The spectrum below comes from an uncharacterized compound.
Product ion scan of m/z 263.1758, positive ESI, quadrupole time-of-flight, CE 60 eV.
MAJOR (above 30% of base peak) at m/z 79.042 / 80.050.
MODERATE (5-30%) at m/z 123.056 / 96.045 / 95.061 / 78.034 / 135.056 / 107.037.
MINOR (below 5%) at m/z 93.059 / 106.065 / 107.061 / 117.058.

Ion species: [M+H]+
Elemental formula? C15H22N2O2
Canonical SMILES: CC(C)(C)C1OCCC1CNC(=O)c1ccncc1
